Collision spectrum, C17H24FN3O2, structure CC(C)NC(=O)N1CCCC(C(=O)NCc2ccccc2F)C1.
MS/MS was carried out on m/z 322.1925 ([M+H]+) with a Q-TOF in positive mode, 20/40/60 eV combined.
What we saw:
109.0457 <100%>[C7H6F+] 84.0813 <46%>[C5H10N+] 237.1403 <40%>[C13H18FN2O+] 263.1195 <33%>[C14H16FN2O2+] 322.1929 <30%>[C17H25FN3O2+]
197.1292 <16%>[C10H17N2O2+] 112.0767 <14%>[C6H10NO+] 122.0244 <7%> 83.0295 <4%> 202.1342 <4%>
208.1138 <3%>[C12H15FNO+]
